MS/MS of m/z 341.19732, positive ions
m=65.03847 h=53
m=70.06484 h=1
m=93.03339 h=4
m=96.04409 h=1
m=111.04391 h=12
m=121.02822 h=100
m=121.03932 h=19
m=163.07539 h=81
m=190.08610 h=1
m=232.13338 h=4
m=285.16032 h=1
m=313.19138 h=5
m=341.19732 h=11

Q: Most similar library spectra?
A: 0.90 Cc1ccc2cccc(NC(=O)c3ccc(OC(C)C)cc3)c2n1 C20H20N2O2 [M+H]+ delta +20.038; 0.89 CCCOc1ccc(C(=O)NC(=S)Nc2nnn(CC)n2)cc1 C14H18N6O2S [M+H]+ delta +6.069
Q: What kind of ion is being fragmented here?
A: [M+H]+
Q: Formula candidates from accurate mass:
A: C19H24N4O2 (+0.3 ppm), C15H29FO7 (+0.9 ppm), C18H28O6 (+4.3 ppm); 19 CHNOPSFCl formulas within 5 ppm
Q: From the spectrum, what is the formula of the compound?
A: C19H24N4O2
Q: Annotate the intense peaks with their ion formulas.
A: 163.07539 C10H11O2+; 121.02822 C7H5O2+; 65.03847 C5H5+
Q: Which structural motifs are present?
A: amide; benzene ring; pyrrolidine
Q: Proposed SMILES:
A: CC(C)Oc1ccc(C(=O)N2CCC(n3cc(C4CC4)nn3)C2)cc1
Q: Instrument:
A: Orbitrap ID-X, MSn scans merged into one pseudo-MS2
Q: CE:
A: stepped or merged NCE 15/20/40/60
